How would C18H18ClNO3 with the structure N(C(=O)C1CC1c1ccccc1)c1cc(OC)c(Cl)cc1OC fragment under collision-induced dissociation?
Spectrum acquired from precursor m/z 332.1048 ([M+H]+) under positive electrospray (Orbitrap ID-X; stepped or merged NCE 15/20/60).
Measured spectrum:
91.054:4[C7H7+] 115.054:11[C9H7+] 117.070:34[C9H9+] 127.054:4[C10H7+] 145.064:100[C10H9O+] 188.047:4[C8H11ClNO2+] 332.105:10[C18H19ClNO3+]
